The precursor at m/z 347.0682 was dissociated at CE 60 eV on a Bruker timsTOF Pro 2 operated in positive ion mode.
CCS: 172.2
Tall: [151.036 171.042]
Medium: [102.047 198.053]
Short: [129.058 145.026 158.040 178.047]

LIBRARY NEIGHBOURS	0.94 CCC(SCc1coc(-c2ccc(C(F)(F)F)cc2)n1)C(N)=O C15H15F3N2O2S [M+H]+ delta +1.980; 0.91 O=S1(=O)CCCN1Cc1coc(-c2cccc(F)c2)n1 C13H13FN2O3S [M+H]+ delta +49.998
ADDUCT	[M+H]+
FORMULA	C14H13F3N2O3S
PRECURSOR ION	C14H14F3N2O3S+
FRAGMENTS	198.053 C10H7F3N+, 145.026 C7H4F3+
SMILES	c1cc(C(F)(F)F)ccc1-c1nc(CN2CCCS2(=O)=O)co1
